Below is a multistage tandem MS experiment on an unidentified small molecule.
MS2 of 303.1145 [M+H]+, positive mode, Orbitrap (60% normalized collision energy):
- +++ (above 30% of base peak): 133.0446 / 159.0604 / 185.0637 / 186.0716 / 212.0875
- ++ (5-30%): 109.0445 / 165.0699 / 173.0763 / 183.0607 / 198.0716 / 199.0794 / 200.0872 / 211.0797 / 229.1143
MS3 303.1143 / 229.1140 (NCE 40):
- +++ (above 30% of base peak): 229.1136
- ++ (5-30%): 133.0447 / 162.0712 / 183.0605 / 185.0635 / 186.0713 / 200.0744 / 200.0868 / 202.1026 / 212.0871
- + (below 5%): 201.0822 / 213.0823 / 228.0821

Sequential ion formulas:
C16H16FN2O3+, minus C2H2O3 gives C14H14FN2+
1. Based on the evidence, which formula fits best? C16H15FN2O3
2. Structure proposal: O=C(NCCCc1cccc(F)c1)c1ccnc(C(=O)O)c1
